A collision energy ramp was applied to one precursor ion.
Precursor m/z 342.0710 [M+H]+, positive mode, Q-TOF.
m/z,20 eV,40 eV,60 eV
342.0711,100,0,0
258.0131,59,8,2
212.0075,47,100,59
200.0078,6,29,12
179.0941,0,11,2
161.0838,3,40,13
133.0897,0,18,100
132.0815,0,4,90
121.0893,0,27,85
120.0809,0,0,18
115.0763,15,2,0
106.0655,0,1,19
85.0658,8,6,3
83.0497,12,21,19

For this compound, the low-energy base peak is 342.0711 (C15H21BrNO3+) and the high-energy base peak is 133.0897 (C9H11N+).
Question: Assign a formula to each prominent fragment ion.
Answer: 258.0131 C10H13BrNO2+; 212.0075 C9H11BrN+; 200.0078 C8H11BrN+; 179.0941 C10H13NO2+; 161.0838 C10H11NO+; 133.0897 C9H11N+; 132.0815 C9H10N+; 121.0893 C8H11N+
Question: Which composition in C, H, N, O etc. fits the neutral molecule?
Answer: C15H20BrNO3
Question: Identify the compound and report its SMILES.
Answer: Cc1cc(NC(=O)COCC2CCOC2)cc(C)c1Br
